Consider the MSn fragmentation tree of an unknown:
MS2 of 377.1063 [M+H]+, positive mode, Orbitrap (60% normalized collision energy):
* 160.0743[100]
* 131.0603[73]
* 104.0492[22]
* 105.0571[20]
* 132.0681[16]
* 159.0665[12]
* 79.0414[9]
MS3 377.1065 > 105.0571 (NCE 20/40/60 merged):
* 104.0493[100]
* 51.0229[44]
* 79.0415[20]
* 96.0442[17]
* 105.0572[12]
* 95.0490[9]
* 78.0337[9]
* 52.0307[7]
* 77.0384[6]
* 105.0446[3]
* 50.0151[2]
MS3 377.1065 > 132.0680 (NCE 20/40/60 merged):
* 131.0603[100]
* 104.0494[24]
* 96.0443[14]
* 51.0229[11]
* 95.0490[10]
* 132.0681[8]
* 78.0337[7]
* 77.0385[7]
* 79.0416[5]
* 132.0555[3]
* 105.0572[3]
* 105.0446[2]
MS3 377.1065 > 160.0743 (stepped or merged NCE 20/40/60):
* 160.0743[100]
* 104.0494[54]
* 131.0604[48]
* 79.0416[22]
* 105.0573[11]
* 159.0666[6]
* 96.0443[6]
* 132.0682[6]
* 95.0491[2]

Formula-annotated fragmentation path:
C20H17N4O2S+ -(C12H9O2S)-> C8H8N4+
{"formula": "C20H16N4O2S", "smiles": "O=S(=O)(Nc1cc(-c2cccnc2)[nH]n1)c1cccc(-c2ccccc2)c1"}
